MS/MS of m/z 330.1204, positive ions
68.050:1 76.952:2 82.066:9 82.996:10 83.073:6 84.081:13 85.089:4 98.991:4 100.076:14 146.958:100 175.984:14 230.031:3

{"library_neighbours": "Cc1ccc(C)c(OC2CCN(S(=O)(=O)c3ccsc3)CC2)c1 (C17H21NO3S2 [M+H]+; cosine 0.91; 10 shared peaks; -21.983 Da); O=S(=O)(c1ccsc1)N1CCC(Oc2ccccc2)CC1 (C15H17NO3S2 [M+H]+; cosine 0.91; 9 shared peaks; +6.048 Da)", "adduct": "[M+H]+", "neutral_mass": "329.1119", "formula": "C15H23NO3S2", "smiles": "O=S(=O)(c1ccsc1)N1CCC(OCC2CCCC2)CC1", "name": "4-(cyclopentylmethoxy)-1-(thiophene-3-sulfonyl)piperidine", "instrument": "Bruker timsTOF Pro 2", "collision_energy": "40 eV"}
